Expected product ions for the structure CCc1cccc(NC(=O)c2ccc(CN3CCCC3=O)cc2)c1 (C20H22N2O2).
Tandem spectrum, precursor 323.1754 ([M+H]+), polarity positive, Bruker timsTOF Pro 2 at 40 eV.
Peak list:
peakList:
  202.087: 100
  119.050: 81
  118.042: 51
  174.092: 25
  91.055: 22
  210.128: 21
  90.047: 17
  146.060: 17
  89.039: 12
  238.123: 12
  98.060: 11
  128.050: 8
